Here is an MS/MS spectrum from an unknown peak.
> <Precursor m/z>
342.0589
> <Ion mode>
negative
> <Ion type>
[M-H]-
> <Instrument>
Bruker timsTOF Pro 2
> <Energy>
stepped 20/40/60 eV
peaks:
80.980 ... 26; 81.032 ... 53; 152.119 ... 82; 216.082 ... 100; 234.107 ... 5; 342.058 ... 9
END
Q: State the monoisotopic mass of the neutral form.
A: 343.0660
Q: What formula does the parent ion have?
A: C13H16N3O4S2-
Q: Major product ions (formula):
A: 216.082 C8H14N3O2S-, 152.119 C8H14N3-, 80.980 C4HS-
Q: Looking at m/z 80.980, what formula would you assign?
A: C4HS-
Q: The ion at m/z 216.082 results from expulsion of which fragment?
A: C5H2O2S
Q: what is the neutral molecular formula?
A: C13H17N3O4S2
Q: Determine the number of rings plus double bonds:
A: 7
Q: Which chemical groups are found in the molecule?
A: carboxylic acid, sulfonamide, thiophene, pyrazole
Q: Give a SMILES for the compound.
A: CC(C)CCn1ccc(NS(=O)(=O)c2cc(C(=O)O)cs2)n1
